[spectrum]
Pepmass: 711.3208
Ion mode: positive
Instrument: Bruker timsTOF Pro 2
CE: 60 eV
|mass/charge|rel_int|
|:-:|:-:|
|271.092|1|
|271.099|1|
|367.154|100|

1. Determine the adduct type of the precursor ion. [2M+Na]+
2. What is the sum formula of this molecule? C18H21FN4O2
3. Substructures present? amide; alcohol; benzene ring; aryl fluoride
4. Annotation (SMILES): CC(C)c1nc(C(=O)NC2C=CC(CO)C2)nn1-c1cccc(F)c1
